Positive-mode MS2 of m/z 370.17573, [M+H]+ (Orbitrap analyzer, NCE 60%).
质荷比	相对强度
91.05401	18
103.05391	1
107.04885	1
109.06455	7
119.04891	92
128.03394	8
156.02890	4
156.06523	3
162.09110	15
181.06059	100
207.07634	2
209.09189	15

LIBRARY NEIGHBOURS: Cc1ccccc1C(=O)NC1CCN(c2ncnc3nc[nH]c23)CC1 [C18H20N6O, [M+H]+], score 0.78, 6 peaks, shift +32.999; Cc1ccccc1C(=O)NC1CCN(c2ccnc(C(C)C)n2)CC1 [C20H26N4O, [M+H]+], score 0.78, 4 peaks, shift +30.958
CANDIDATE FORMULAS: C20H23N3O4 (-1.1 ppm), C12H25ClFN7O3 (-1.9 ppm), C13H20FN9O3 (+3.1 ppm); 33 CHNOPSFCl formulas within 5 ppm
FORMULA: C20H23N3O4
SMILES: c1cccc(C(=O)NCCN2CCn3cc(OCC)c(=O)cc3C2=O)c1C
